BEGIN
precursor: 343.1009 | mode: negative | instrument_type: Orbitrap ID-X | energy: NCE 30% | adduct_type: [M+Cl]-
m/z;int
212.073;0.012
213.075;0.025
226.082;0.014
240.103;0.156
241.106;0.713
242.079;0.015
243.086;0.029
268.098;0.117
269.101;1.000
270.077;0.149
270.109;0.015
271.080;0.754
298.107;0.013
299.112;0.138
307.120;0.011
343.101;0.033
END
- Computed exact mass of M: 308.1307
- What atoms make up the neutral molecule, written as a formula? C14H20N4O2S
- Any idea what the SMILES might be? C1(c2cn(CC)nc2C)NC(=S)NC(C)=C1C(=O)OCC
